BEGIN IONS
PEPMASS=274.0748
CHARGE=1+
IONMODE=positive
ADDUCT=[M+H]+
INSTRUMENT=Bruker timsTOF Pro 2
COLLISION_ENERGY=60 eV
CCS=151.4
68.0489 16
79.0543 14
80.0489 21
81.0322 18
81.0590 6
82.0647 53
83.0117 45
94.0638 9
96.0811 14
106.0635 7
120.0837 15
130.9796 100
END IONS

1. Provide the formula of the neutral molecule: C11H15NO5S
2. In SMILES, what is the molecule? CC1CC(C(=O)O)CN(S(=O)(=O)c2ccoc2)C1
